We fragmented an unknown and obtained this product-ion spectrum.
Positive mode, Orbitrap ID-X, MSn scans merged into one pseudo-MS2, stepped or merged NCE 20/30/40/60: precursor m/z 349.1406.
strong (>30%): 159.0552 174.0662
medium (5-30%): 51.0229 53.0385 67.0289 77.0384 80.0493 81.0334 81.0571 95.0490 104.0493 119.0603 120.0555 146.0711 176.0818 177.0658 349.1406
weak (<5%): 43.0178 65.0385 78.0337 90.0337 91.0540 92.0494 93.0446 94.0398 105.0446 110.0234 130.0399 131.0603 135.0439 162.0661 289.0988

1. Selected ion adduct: [M+H]+
2. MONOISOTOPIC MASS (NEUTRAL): 348.1335
3. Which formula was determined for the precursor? C18H17N6O2+
4. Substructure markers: 77.0384 = phenyl
5. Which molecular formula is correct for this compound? C18H16N6O2
6. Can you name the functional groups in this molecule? amide, benzene ring, pyrazole, pyrimidine
7. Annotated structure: Cn1nc(C(=O)N2CCc3nc4cc[nH]n4c(=O)c3C2)c2ccccc21
